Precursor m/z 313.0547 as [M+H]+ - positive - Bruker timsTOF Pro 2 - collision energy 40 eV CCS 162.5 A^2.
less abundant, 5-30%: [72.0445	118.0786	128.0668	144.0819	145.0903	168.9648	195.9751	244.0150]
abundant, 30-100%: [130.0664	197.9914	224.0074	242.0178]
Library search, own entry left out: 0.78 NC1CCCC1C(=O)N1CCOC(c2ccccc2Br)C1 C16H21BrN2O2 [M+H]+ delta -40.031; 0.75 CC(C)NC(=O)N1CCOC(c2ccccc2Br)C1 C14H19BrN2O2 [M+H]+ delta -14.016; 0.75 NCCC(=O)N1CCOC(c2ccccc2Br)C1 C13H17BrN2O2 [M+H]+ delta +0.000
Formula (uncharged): C13H17BrN2O2
Exercise: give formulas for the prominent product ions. 242.0178 C10H13BrNO+; 224.0074 C10H11BrN+; 197.9914 C8H9BrN+; 144.0819 C10H10N+; 130.0664 C9H8N+
Compute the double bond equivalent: 6
SMILES: CC(N)C(=O)N1CCOC(c2ccccc2Br)C1
